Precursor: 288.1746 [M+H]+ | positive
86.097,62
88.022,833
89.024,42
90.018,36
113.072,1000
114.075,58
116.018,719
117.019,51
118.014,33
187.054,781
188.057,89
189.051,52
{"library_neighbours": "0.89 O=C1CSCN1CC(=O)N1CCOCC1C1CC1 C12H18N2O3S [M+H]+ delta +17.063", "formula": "C13H25N3O2S", "precursor_ion": "C13H26N3O2S+", "fragments": "187.054 C7H11N2O2S+; 116.018 C4H6NOS+; 113.072 C5H9N2O+; 88.022 C3H6NS+; 86.097 C5H12N+", "smiles": "CC(C)N(CCNC(=O)CN1CSCC1=O)C(C)C", "instrument": "Bruker timsTOF Pro 2", "collision_energy": "40 eV", "ccs": "165.9"}
